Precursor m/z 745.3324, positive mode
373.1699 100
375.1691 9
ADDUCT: [2M+H]+
FORMULA: C19H24N4O2S
INSTRUMENT: Bruker timsTOF Pro 2
COLLISION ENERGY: 20 eV
CCS: 274.0
